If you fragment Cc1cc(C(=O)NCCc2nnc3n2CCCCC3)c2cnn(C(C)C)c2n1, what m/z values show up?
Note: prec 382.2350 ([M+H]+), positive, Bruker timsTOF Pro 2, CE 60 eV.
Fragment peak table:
strong (>30%): 122.0721 [C6H8N3+] 164.1192 [C9H14N3+]
medium (5-30%): 108.0564 [C5H6N3+] 109.0642 132.0567 [C7H6N3+] 134.0721 [C7H8N3+] 174.1033 [C10H12N3+]
weak (<5%): 133.0648 136.0878 [C7H10N3+] 189.0776 [C9H9N4O+]
